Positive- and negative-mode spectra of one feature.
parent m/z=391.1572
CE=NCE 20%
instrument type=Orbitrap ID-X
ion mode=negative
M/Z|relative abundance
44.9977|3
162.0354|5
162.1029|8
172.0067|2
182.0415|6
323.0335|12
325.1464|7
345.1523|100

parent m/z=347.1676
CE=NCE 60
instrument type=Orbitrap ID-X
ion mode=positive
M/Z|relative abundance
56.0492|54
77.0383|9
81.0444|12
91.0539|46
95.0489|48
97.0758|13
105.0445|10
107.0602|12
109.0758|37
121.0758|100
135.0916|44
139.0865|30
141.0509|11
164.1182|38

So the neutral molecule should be 346.1590 from 391.1572 as [M+HCOO]-, 346.1603 from 347.1676 as [M+H]+.
- Which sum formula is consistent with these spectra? C18H20F2N4O
- Annotate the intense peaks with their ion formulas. from the [M+HCOO]- precursor, 345.1523 C18H19F2N4O-; 325.1464 C18H18FN4O-; 162.1029 C9H12N3-
- Please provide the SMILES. O=C(NC(c1ccccc1)C(F)F)N1CCn2nc(C3CC3)cc2C1
